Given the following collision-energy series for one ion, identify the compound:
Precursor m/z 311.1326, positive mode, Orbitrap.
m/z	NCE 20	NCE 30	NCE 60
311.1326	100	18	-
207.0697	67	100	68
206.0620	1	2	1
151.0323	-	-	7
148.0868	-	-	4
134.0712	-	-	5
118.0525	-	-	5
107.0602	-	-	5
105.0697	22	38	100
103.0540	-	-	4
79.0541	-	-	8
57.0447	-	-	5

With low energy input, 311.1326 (C17H19N4S+) is the prominent product ion; with high energy input, 105.0697 (C8H9+) is.
Ionization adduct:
[M+H]+
Fragment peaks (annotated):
207.0697 C9H11N4S+; 105.0697 C8H9+
Neutral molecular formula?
C17H18N4S
Annotated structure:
Cc1ccc(CSc2nnc(-c3ccc(N)cc3)n2C)cc1
